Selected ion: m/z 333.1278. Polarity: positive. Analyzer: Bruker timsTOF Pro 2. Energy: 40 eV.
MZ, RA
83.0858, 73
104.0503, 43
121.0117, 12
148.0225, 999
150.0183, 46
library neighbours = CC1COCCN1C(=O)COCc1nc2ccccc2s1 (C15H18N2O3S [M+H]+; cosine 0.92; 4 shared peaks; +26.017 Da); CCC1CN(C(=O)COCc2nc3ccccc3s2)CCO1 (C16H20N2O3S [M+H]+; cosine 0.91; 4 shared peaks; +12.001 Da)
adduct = [M+H]+
candidate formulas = C14H18F6O2 (-1.7 ppm), C17H20N2O3S (+3.2 ppm), C17H17FN2O4 (+9.9 ppm); 74 CHNOPSFCl formulas within 10 ppm
formula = C17H20N2O3S
precursor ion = C17H21N2O3S+
fragments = 148.0225 C8H6NS+; 83.0858 C6H11+
smiles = O=C(CNC(=O)C1CCCCC1)OCc1nc2ccccc2s1
name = (1,3-benzothiazol-2-yl)methyl 2-(cyclohexylformamido)acetate
